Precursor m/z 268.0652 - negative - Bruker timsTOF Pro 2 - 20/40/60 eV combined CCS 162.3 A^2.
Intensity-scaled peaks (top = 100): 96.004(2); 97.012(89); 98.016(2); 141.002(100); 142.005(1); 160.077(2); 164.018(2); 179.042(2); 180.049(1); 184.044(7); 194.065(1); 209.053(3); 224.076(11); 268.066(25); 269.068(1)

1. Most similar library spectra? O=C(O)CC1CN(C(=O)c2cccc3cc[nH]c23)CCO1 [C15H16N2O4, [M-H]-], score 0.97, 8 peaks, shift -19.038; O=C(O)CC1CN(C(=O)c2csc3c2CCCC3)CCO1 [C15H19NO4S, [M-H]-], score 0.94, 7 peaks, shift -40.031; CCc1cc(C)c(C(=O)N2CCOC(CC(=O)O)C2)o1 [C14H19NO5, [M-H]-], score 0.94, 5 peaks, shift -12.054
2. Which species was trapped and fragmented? [M-H]-
3. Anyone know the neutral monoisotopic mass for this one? 269.0722
4. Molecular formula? C12H15NO4S
5. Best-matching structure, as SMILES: Cc1cscc1C(=O)N1CCOC(CC(=O)O)C1
